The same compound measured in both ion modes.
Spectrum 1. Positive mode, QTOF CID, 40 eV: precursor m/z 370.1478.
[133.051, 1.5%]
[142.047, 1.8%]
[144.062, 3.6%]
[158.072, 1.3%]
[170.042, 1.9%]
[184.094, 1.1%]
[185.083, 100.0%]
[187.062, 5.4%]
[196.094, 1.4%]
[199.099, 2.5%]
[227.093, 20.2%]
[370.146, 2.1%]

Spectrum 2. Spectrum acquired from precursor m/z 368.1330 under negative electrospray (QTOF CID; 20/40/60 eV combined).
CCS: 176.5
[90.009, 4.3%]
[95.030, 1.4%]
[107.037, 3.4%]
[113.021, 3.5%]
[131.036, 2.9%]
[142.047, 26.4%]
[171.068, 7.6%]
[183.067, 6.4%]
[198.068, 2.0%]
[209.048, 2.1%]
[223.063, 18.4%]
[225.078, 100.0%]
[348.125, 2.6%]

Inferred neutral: 369.1405 from 370.1478 as [M+H]+, 369.1403 from 368.1330 as [M-H]-
formula: C19H17F2N5O
fragments: from the [M-H]- precursor, 225.078 C12H9N4O-, 223.063 C12H7N4O-, 183.067 C10H7N4-, 171.068 C9H7N4-, 142.047 C7H6F2N-
smiles: Fc1ccc(F)cc1N(C)C(=O)CCc1c(C)nc2c(C#N)cnn2c1C
